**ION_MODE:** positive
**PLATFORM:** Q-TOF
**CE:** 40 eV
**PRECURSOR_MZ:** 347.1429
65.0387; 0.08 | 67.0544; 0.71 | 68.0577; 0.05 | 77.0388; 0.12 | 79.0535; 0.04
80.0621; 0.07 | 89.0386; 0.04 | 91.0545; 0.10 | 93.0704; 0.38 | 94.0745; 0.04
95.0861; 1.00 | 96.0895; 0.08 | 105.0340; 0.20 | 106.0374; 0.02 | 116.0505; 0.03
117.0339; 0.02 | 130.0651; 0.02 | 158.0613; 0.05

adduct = [M+H]+
formula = C18H22N2O3S
smiles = Cc1nc(S(=O)(=O)N(C)C(C2CC2)C2CC2)c(-c2ccccc2)o1
